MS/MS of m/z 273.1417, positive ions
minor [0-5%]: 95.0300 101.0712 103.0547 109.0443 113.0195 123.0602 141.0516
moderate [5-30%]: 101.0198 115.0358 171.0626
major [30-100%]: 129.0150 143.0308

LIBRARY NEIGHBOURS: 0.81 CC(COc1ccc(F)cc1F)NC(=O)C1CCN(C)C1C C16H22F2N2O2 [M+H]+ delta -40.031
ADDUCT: [M+H]+
NEUTRAL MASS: 272.1336
FORMULA: C13H18F2N2O2
RDBE: 5
SMILES: CC(C)NC(=O)NC(C)COc1ccc(F)cc1F
INSTRUMENT: Bruker timsTOF Pro 2
COLLISION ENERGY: 40 eV
CCS: 161.2
